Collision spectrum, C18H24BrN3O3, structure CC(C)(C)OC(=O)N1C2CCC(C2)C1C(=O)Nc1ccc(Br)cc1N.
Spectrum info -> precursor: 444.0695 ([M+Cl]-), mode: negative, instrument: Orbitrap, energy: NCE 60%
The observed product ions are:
++ (5–30 %): 44.9977 [CHO2-]	78.9183 [Br-]	194.9556 [C7H4BrN2-]	273.0022 [C13H10BrN2-]	288.0133 [C13H11BrN3-]	292.9792 | +++ (> 30 %): 274.9690	290.0288 [C13H13BrN3-]	316.0076
